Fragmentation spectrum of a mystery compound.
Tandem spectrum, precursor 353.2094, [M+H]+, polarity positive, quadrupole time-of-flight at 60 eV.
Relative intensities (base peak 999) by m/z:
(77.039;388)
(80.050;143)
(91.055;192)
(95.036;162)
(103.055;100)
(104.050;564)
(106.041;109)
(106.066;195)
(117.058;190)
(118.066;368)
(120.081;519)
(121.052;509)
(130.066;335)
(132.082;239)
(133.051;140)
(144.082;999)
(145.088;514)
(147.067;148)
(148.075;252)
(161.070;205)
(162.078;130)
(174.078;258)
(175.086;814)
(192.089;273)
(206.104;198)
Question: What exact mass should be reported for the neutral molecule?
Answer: 352.2012
Question: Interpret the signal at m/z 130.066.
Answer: C9H8N+
Question: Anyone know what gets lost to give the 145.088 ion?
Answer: C9H14N5O
Question: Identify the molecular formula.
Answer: C19H24N6O
Question: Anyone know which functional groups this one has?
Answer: methoxy; aniline nitrogen; benzene ring; piperazine; pyrimidine
Question: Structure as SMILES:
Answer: O(C)Cc1cc(N2CCN(c3ccccc3)CC2CC)n2ncnc2n1
Question: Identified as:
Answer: 2-ethyl-1-[5-(methoxymethyl)-[1,2,4]triazolo[1,5-a]pyrimidin-7-yl]-4-phenylpiperazine
